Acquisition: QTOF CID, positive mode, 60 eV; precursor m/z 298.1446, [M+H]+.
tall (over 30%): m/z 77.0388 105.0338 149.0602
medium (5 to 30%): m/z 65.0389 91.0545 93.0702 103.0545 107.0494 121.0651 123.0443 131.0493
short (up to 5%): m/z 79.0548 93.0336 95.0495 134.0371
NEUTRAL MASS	297.1365
PRECURSOR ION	C18H20NO3+
FORMULA	C18H19NO3
RDBE	10
SMILES	c1ccc2c(c1)CC(CNCc1cccc3c1OCCO3)O2
